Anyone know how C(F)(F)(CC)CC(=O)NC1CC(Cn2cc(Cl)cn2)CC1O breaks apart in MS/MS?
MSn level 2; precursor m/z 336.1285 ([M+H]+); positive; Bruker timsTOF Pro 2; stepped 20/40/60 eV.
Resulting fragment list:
M/Z	abundance	label
336.1292	26.0	C14H21ClF2N3O2+
318.1188	100.0	C14H19ClF2N3O+
216.1200	17.4	C11H16F2NO+
181.0532	31.9	C9H10ClN2+
103.0063	16.4	C3H4ClN2+
96.0814	82.0	C6H10N+
79.0549	52.7
77.0392	30.2
Ion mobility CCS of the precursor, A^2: 173.8
